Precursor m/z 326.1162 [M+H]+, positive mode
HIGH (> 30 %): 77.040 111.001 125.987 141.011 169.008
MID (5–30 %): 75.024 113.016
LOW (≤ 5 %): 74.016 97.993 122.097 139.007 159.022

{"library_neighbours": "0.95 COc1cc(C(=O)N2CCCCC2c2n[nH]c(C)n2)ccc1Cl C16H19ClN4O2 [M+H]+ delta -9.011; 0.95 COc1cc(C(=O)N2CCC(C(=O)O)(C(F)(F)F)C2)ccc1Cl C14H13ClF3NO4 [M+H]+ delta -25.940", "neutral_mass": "325.1081", "candidate_formulas": "C8H18F3N3O7 (-2.3 ppm), C16H20ClNO4 (+2.6 ppm), C10H19N3O9 (-9.9 ppm); 54 CHNOPSFCl formulas within 10 ppm", "formula": "C16H20ClNO4", "fragments": "125.987 C6H3ClO+, 111.001 C6H4Cl+, 77.040 C6H5+", "smiles": "COc1cc(C(=O)N2CCCCC2CCC(=O)O)ccc1Cl", "instrument": "Bruker timsTOF Pro 2", "collision_energy": "60 eV", "ccs": "175.3"}
